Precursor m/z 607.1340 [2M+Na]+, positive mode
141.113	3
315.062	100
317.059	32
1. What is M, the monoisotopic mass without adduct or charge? 292.0727
2. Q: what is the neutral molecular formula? C13H13ClN4O2
3. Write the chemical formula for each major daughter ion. 315.062 C13H13ClN4NaO2+
4. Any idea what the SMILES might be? c1(Cl)c(NCC(=O)NC)cnn(-c2ccccc2)c1=O
5. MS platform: Bruker timsTOF Pro 2
6. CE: 20 eV
7. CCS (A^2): 240.4
